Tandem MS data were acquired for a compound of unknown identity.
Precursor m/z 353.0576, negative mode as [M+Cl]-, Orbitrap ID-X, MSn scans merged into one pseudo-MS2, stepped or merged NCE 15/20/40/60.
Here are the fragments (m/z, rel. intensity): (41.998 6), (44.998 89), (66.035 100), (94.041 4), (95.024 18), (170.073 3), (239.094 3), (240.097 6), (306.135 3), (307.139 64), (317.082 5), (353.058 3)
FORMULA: C15H15ClN4O2
SMILES: O=C(Nc1ccc(Cl)cc1)N1CCC(Oc2ccncn2)C1
